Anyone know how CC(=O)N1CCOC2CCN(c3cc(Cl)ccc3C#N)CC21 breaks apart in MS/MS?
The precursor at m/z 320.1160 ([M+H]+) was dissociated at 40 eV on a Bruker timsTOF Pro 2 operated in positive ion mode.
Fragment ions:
74.061 (14) "C3H8NO+"
86.061 (15) "C4H8NO+"
100.076 (45) "C5H10NO+"
112.076 (19) "C6H10NO+"
114.092 (100) "C6H12NO+"
163.006 (27) "C8H4ClN2+"
165.022 (93) "C8H6ClN2+"
182.084 (25) "C12H10N2+"
190.042 (36) "C11H9ClN+"
191.039 (34) "C10H8ClN2+"
201.034 (31)
205.053 (56) "C11H10ClN2+"
216.045 (15)
217.053 (80) "C12H10ClN2+"
233.072 (14)
278.106 (51) "C14H17ClN3O+"
Collision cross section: 169.2
